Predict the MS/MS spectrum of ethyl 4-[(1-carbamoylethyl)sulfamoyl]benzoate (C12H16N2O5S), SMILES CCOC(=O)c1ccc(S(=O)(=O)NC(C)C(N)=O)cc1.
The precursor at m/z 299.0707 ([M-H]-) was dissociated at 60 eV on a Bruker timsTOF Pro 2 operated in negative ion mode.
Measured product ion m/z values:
moz:76.0314 | height:174
moz:90.0474 | height:62
moz:91.0429 | height:999
moz:92.0271 | height:212
moz:118.0299 | height:84
moz:120.0221 | height:293
moz:121.0302 | height:22
moz:134.0376 | height:22
moz:135.0326 | height:236
moz:136.0169 | height:42
moz:137.0243 | height:68
moz:149.0622 | height:186
moz:165.0554 | height:85
Collision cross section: 170.9
